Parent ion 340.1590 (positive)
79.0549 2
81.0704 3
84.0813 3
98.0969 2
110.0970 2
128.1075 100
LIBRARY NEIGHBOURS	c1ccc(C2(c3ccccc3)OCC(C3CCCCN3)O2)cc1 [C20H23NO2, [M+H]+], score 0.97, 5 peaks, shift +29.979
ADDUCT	[M+H]+
NEUTRAL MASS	339.1507
FORMULA	C15H19F2N5O2
FRAGMENTS	128.1075 C7H14NO+, 84.0813 C5H10N+
DIAGNOSTIC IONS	84.0813 = tetrahydropyridinium (piperidine type)
SMILES	c1cc(-n2nnnc2CN2CCCCC2CO)ccc1OC(F)F
INSTRUMENT	Bruker timsTOF Pro 2
COLLISION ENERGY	40 eV
